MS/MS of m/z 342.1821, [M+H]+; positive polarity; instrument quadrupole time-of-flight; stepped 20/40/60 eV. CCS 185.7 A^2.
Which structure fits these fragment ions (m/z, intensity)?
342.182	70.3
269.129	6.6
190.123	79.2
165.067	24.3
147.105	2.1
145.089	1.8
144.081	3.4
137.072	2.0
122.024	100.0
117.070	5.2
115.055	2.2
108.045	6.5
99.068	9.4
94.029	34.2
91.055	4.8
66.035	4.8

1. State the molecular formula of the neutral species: C19H23N3O3
2. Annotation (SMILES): CN(CC1OCCN(C)C1c1ccccc1)C(=O)c1cc[nH]c(=O)c1
